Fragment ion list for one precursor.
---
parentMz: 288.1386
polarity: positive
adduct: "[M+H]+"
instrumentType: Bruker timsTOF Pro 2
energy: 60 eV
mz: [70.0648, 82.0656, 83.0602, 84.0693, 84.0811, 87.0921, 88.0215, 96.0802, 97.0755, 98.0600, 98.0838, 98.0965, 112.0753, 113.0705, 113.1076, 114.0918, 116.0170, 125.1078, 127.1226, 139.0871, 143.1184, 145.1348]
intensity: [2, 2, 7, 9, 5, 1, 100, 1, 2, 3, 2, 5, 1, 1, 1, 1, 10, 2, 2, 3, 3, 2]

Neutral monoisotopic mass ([M+H]+): 288.1386 - 1.0073 = 287.1313 Da
Of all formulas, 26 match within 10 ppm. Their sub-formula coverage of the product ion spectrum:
C10H15F2N7O +2.5 ppm, 99%
C8H20F2N5O2P -3.3 ppm, 98%
C12H21N3O3S +3.3 ppm, 100%
C10H18FN7S -5.3 ppm, 99%
C10H15F2N7O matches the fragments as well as C12H21N3O3S; still, the formula is C12H21N3O3S (+3.3 ppm, RDBE 4).
Interpreting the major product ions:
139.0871 C7H11N2O+, loss of C5H11NO2S
116.0170 C4H6NOS+, loss of C8H16N2O2
98.0965 C6H12N+, loss of C6H10N2O3S
98.0600 C5H8NO+, loss of C7H14N2O2S
88.0215 C3H6NS+, loss of C9H16N2O3
84.0811 C5H10N+, loss of C7H12N2O3S
84.0693 C4H8N2+, loss of C8H14NO3S
83.0602 C4H7N2+, loss of C8H15NO3S
The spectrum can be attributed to 3-{2-[4-(2-hydroxypropyl)piperazin-1-yl]-2-oxoethyl}-1,3-thiazolidin-4-one, C12H21N3O3S, CC(O)CN1CCN(C(=O)CN2CSCC2=O)CC1.
